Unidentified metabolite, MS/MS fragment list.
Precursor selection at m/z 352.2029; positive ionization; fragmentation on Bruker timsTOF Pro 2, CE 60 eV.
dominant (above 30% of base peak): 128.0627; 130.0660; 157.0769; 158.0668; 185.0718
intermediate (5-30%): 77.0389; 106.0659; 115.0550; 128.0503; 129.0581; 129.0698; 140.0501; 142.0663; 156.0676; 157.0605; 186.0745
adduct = [M+H]+
formula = C21H25N3O2
smiles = O=C(Cn1nc(-c2ccccc2)ccc1=O)NCCC1CC2CCC1C2
